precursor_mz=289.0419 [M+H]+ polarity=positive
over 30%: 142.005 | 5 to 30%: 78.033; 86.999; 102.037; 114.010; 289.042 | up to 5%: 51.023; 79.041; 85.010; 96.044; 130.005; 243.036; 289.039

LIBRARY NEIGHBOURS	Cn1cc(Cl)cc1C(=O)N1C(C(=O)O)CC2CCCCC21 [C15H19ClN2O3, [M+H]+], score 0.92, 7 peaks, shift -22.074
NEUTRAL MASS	288.0335
CANDIDATE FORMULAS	C15H10FO3P (-1.9 ppm), C10H10F5O2P (+2.7 ppm), C11H13ClN2O3S (+3.8 ppm), C11H7F3N2O4 (-4.1 ppm); 33 CHNOPSFCl formulas within 5 ppm
FORMULA	C11H13ClN2O3S
FRAGMENTS	142.005 C6H5ClNO+; 114.010 C5H5ClN+; 102.037 C4H8NS+; 96.044 C5H6NO+; 78.033 C5H4N+
SMILES	Clc1cc(C(=O)NC2(C(=O)O)CCSC2)n(C)c1
INSTRUMENT	Orbitrap ID-X
COLLISION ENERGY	merged NCE 15/20/60
